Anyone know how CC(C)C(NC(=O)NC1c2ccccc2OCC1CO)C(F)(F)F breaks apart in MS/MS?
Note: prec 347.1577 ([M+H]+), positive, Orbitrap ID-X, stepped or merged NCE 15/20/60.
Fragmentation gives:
[163.0752:1.00] <C10H11O2+>
[133.0646:0.89] <C9H9O+>
[107.0489:0.38] <C7H7O+>
[105.0696:0.38] <C8H9+>
[145.0646:0.10] <C10H9O+>
[79.0540:0.05] <C6H7+>
[185.0896:0.04] <C6H12F3N2O+>
[57.0333:0.04] <C3H5O+>
